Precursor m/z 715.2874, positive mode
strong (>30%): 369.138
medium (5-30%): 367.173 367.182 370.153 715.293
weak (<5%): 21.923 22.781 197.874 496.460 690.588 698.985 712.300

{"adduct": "[2M+Na]+", "formula": "C19H20F2N2O2", "fragments": "369.138 C19H20F2N2NaO2+", "name": "1-(4-{[(2,5-difluorophenyl)methyl]amino}benzoyl)piperidin-4-ol", "smiles": "O=C(c1ccc(NCc2cc(F)ccc2F)cc1)N1CCC(O)CC1", "instrument": "Bruker timsTOF Pro 2", "collision_energy": "20 eV", "ccs": "262.4"}
